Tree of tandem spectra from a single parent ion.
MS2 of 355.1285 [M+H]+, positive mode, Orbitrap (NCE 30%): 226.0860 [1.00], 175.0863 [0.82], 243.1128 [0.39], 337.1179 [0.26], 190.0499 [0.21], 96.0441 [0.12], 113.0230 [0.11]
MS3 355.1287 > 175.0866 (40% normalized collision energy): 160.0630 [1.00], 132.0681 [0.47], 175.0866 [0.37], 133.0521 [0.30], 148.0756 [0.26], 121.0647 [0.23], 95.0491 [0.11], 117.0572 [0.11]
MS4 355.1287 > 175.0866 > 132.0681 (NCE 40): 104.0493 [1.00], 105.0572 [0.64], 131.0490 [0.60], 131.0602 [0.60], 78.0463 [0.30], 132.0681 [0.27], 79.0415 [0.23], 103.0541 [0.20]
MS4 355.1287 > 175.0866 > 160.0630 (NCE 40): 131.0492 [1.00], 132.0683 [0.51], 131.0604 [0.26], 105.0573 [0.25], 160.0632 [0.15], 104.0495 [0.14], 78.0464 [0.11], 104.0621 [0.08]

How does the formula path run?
C19H19N2O5+ -(C9H8O4)-> C10H11N2O+ -(C2H3O)-> C8H8N2+
C19H19N2O5+ -(C9H8O4)-> C10H11N2O+ -(CH3)-> C9H8N2O+
{"formula": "C19H18N2O5", "smiles": "OC(=O)C1CC1C(=O)N1N=C(c2ccc(OC)cc2)CC1c1ccco1"}
